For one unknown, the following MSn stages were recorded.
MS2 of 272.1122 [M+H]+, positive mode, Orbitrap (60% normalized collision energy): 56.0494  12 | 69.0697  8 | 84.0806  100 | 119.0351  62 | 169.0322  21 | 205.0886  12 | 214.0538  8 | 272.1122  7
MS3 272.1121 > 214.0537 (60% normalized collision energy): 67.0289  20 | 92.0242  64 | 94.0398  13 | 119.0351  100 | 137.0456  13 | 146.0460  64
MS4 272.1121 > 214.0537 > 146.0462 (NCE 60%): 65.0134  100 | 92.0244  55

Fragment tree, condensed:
C11H13F3N5+ -(CH8F2)-> C10H5FN5+ -(C4HF)-> C6H4N5+
- What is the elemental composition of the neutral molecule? C11H12F3N5
- Compound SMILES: FC(F)(F)c1nc(N2CCCCC2)c2[nH]cnc2n1
